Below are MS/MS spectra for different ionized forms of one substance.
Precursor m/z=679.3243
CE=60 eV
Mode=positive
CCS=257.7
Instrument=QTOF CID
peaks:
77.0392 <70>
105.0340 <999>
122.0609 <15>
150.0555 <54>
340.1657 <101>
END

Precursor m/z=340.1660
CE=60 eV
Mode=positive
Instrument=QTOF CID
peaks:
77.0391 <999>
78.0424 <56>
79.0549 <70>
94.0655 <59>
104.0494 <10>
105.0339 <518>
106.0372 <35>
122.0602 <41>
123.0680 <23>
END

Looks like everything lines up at 339.1585 from 679.3243 as [2M+H]+, 339.1587 from 340.1660 as [M+H]+ neutral.
- Deduce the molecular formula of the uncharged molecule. C19H21N3O3
- Fragmentation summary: from the [M+H]+ precursor, 122.0602 C7H8NO+, 105.0339 C7H5O+, 94.0655 C6H8N+, 79.0549 C6H7+, 77.0391 C6H5+
- Give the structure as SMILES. CCc1cc(C(=O)N2CCN(C(=O)c3ccccc3)CC2)cc(=O)[nH]1
